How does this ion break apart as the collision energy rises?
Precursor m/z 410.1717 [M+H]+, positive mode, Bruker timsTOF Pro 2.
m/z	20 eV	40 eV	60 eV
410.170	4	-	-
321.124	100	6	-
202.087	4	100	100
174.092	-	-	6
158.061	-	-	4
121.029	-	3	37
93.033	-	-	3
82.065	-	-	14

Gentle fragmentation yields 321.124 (C19H17N2O3+) as the main ion, while stronger fragmentation makes 202.087 (C12H12NO2+) the main ion.
Fragments	321.124 C19H17N2O3+, 202.087 C12H12NO2+, 82.065 C5H8N+
Formula	C22H23N3O5
Smiles	c1(NC(=O)c2ccc(N3CCCCC3=O)cc2)ccc(C(=O)NCC(=O)OC)cc1
